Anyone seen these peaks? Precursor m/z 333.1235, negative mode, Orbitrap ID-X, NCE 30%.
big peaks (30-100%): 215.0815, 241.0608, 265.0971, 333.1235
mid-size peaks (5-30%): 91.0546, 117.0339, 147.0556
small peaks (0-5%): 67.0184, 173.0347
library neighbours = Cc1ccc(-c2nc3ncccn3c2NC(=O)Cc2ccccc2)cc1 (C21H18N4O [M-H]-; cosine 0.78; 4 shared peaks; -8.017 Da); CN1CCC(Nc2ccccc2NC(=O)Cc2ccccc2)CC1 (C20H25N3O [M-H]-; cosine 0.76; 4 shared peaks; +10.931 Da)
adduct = [M-H]-
candidate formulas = C15H18F4N2O2 (+1.0 ppm), C20H18N2O3 (-2.9 ppm), C13H23F4O3P (-3.9 ppm); 32 CHNOPSFCl formulas within 5 ppm
formula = C20H18N2O3
neutral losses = C7H8 (toluene) to 241.0608
smiles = Cc1ccc(NC(=O)c2ccco2)cc1NC(=O)Cc1ccccc1
